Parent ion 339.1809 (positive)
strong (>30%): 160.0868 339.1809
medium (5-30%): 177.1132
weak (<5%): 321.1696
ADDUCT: [M+H]+
FORMULA: C19H22N4O2
PRECURSOR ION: C19H23N4O2+
SMILES: c12ncccc1nc(CCNC(=O)Cc1ccc(OCC)cc1)n2C
NAME: 2-(4-ETHOXYPHENYL)-N-(2-{3-METHYL-3H-IMIDAZO[4,5-B]PYRIDIN-2-YL}ETHYL)ACETAMIDE
INSTRUMENT: Orbitrap ID-X
COLLISION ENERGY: 20% (normalized)
